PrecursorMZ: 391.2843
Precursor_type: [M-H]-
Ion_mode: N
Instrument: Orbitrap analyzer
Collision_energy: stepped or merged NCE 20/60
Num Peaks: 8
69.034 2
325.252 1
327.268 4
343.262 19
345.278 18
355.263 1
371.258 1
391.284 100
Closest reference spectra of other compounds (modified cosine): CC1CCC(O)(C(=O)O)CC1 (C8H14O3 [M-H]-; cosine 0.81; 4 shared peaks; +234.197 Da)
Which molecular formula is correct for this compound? C24H40O4
Which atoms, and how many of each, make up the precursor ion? C24H39O4-
Major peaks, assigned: 345.278 C23H37O2-, 343.262 C23H35O2-, 327.268 C23H35O-
Neutral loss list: CH2O2 (formic acid (or H2O + CO)) to 345.278
How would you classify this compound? Bile acids, alcohols and derivatives
Identify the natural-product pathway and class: Terpenoids > Steroids
Annotation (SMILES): CC(CCC(=O)O)C1CCC2C3CCC4CC(O)CCC4(C)C3CC(O)C12C
Which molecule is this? Deoxycholic acid
In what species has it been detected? Homo sapiens
